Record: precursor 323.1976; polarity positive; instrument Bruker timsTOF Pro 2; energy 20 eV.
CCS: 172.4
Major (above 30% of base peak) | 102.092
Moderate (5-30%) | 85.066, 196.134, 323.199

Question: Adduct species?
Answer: [M+H]+
Question: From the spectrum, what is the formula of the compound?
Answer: C17H26N2O4
Question: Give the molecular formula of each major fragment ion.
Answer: 196.134 C11H18NO2+; 102.092 C5H12NO+; 85.066 C5H9O+
Question: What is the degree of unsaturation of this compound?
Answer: 6
Question: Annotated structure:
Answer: COc1ccc(CCCNC(=O)NCC2CCCO2)cc1OC
